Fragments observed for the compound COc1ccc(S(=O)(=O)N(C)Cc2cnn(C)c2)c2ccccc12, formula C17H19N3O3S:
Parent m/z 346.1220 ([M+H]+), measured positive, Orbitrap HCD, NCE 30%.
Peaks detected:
346.1224 6
264.0691 2
221.0269 100
175.0756 9
173.0599 42
157.0649 25
125.0948 4
124.0870 4
95.0603 30
